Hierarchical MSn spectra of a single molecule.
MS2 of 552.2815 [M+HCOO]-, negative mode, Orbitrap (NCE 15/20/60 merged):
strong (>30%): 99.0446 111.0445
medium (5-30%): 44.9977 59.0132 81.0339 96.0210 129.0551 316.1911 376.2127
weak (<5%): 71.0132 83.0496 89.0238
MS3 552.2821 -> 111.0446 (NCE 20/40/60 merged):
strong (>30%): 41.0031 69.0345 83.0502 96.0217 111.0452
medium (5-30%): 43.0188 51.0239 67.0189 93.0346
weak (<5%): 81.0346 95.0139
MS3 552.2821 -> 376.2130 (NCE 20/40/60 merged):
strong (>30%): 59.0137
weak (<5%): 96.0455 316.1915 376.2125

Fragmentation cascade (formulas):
C28H42NO10- -(C22H35NO8)-> C6H7O2-
C28H42NO10- -(C7H12O5)-> C21H30NO5-
FORMULA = C27H41NO8
CLASS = Fatty Acyls
NP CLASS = Fatty acids / Fatty amides
SMILES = CC1CC(NC(=O)C=CC(C)OC(C)=O)C(C)OC1CC=C(C)C=CC1OC(C)(O)CC2(CO2)C1O
REPORTED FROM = Burkholderia thailandensis
